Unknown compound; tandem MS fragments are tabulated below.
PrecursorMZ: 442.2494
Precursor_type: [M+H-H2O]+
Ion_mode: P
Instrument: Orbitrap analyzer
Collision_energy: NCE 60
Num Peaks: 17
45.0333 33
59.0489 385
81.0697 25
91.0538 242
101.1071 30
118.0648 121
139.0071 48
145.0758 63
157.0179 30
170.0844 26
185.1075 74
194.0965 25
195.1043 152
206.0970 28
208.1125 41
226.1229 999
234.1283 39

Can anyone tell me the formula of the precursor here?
C28H32N3O2+
Main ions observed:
226.1229 C15H16NO+; 91.0538 C7H7+; 59.0489 C3H7O+
Class-specific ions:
91.0538 = benzyl/tropylium
What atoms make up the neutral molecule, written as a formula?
C28H33N3O3
Suggested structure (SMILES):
COCc1ccc(-c2ccc(N(CC(N)C(C)OC)C(=O)C3CC3c3ccccn3)cc2)cc1
